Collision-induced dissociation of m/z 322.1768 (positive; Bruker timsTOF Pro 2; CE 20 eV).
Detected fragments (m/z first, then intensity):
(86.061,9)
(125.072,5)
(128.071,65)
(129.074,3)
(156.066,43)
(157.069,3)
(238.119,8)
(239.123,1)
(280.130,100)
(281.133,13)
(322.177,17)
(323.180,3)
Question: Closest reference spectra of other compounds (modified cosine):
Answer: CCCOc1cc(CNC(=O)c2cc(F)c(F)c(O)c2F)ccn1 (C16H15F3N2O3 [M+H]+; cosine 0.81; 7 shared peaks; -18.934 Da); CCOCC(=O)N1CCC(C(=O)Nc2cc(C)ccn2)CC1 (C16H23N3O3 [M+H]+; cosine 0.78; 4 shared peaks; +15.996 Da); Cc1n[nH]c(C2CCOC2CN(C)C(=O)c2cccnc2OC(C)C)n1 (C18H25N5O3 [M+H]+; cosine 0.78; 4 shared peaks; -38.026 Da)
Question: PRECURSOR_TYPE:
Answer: [M+H]+
Question: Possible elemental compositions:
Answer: C16H23N3O4 (+2.1 ppm), C14H28NO5P (-3.1 ppm), C16H24ClN5 (-7.8 ppm), C11H21F2N7O2 (-9.2 ppm); 26 CHNOPSFCl formulas within 10 ppm
Question: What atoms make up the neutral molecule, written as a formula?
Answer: C16H23N3O4
Question: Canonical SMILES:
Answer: CC(=O)N1CC(O)CC1C(=O)NCc1ccnc(OC(C)C)c1
